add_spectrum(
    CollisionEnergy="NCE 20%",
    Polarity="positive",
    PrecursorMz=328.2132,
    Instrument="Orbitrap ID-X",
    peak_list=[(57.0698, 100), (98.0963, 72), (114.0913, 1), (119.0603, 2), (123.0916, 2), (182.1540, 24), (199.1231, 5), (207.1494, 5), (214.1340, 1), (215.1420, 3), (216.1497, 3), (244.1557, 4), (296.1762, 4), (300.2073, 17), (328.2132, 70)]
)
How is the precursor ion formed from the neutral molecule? [M+H]+
Neutral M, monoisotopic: 327.2059
Label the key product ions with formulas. 182.1540 C11H20NO+; 98.0963 C6H12N+; 57.0698 C4H9+
The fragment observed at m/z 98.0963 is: C6H12N+
Loss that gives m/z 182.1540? C7H6N4
Assigned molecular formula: C18H25N5O
Hydrogen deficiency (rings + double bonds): 9
Connectivity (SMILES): c1cccnc1-c1cn(CC2CCN(C(=O)C(C)(C)C)CC2)nn1
